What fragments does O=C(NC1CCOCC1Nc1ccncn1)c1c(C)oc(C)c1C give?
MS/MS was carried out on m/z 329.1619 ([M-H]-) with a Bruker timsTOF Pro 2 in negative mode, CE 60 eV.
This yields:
BIG PEAKS [> 30 %]: m/z 94.0415 [C4H4N3-]
MID-SIZE PEAKS [5–30 %]: m/z 146.0720 [C8H8N3-] / 135.0430 / 109.0660 [C7H9O-] / 107.0502 [C7H7O-] / 93.0455 [C5H5N2-]
SMALL PEAKS [≤ 5 %]: m/z 136.0388 [C7H6NO2-] / 120.0550 [C6H6N3-]
Collision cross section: 183.0
